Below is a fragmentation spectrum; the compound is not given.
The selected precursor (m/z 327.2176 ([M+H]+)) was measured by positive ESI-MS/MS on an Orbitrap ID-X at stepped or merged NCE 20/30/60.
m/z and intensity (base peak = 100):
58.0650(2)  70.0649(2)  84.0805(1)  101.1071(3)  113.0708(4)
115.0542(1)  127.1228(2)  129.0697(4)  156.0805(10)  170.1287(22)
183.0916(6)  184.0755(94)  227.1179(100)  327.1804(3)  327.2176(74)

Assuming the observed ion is [M+H]+, M is 327.2176 - 1.0073 = 326.2103 Da.
Tolerance 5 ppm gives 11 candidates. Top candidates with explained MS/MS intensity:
C9H24F2N10O +0.2 ppm, 20%
C19H26N4O -1.0 ppm, 100%
C11H28ClFN8 -1.9 ppm, 81%
C12H23FN10 +3.7 ppm, 6%
C16H27FN4O2 -4.5 ppm, 14%
The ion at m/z 170.1287 discriminates the candidates: C19H26N4O gives C8H16N3O+, while C11H28ClFN8 offers no subformula.
Consensus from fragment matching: C19H26N4O (-1.0 ppm error, RDBE 9).
Assigned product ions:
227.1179 C14H15N2O+, loss of C5H12N2
184.0755 C12H10NO+, loss of C7H17N3
183.0916 C12H11N2+, loss of C7H16N2O
170.1287 C8H16N3O+, loss of C11H11N
156.0805 C11H10N+, loss of C8H17N3O
Substructures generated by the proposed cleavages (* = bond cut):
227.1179 *CCNC(=O)c1cc(-c2ccccc2)cn1C
184.0755 *C(=O)c1cc(-c2ccccc2)cn1C
170.1287 *C(=O)NCCN1CCN(C)CC1
156.0805 *c1cc(-c2ccccc2)cn1C
Matched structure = 1-METHYL-N-[2-(4-METHYLPIPERAZIN-1-YL)ETHYL]-4-PHENYL-1H-PYRROLE-2-CARBOXAMIDE, C19H26N4O, CN1CCN(CCNC(=O)c2cc(-c3ccccc3)cn2C)CC1
